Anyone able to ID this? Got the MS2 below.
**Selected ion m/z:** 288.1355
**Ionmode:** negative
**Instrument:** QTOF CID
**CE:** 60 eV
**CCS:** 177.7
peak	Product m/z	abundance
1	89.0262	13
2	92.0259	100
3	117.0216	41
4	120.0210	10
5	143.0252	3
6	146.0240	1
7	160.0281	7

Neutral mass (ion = [M-H]-): 288.1355 + 1.0073 = 289.1428 Da.
20 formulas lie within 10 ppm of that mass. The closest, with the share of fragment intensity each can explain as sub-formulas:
C15H19N3O3 +0.5 ppm, 100%
C8H16FN9O2 +5.8 ppm, 98%
C11H15N9O +9.8 ppm, 100%
No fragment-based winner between C15H19N3O3 and C11H15N9O; C15H19N3O3 is assigned (+0.5 ppm, RDBE 8).
Main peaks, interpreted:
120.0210 C5H2N3O-, loss of C10H16O2
117.0216 C7H3NO-, loss of C8H15N2O2
92.0259 C4H2N3-, loss of C11H16O3
Give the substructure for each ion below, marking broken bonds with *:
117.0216 *NC(=O)c1ccc(*)cc1
The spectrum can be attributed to N-(4-ethyl-1,2,5-oxadiazol-3-yl)-4-(2-methylpropoxy)benzamide, C15H19N3O3, CCc1nonc1NC(=O)c1ccc(OCC(C)C)cc1.
